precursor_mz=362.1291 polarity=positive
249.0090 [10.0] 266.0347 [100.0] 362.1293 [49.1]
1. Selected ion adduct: [M+H]+
2. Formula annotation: C16H19N5O3S
3. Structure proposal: c1cccc2c1-n1nc(C(=O)NC3CCC(C)CC3)nc1NS2(=O)=O
4. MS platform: Bruker timsTOF Pro 2
5. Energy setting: 20 eV
